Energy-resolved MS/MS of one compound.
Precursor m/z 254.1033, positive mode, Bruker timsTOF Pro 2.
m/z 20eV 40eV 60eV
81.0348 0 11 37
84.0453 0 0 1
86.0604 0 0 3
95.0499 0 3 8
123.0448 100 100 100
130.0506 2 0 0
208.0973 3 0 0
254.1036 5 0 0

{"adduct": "[M+H]+", "fragments": "123.0448 C7H7O2+; 81.0348 C5H5O+", "formula": "C12H15NO5", "smiles": "Cc1cc(C(=O)N2CCOC(C(=O)O)C2)c(C)o1"}
